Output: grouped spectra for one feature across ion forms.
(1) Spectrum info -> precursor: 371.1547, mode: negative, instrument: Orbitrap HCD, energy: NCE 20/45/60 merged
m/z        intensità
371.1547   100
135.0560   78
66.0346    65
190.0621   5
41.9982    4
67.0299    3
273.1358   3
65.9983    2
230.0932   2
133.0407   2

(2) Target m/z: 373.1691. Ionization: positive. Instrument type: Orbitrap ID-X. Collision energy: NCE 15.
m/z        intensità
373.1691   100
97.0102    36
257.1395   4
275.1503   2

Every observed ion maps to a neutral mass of 372.1620 from 371.1547 as [M-H]-; 372.1618 from 373.1691 as [M+H]+.
FORMULA	C19H24N4O2S
FRAGMENTS	from the [M-H]- precursor, 190.0621 C9H8N3O2-; 135.0560 C7H7N2O-; 67.0299 C3H3N2-; 66.0346 C4H4N-; 41.9982 CNO-
SMILES	O=C(NCC1CCN(Cc2cccs2)CC1)c1cc(=O)[nH]c(C2CC2)n1
